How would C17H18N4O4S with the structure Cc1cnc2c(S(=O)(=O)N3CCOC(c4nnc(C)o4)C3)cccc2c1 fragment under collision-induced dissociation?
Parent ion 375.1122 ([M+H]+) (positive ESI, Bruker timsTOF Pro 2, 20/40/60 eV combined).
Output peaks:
85.052:3 115.055:53 140.050:3[C10H6N+] 142.066:94[C10H8N+] 144.078:3 162.038:4[C9H8NS+] 174.038:5 190.033:14[C10H8NOS+] 206.028:36[C10H8NO2S+] 249.070:7[C12H13N2O2S+] 291.080:19[C14H15N2O3S+] 375.113:100[C17H19N4O4S+]
Collision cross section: 177.0
